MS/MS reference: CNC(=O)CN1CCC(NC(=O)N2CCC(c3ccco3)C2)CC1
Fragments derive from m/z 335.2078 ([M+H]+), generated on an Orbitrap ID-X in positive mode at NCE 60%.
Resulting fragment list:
strong (>30%): 139.086 [C7H11N2O+]
medium (5-30%): 44.049 [C2H6N+] 93.070 [C7H9+] 96.080 [C6H10N+] 103.054 [C8H7+] 121.065 [C8H9O+]
weak (<5%): 55.018 [C3H3O+] 70.065 [C4H8N+] 84.080 [C5H10N+] 91.054 [C7H7+] 136.075 [C8H10NO+] 164.070 [C9H10NO2+]
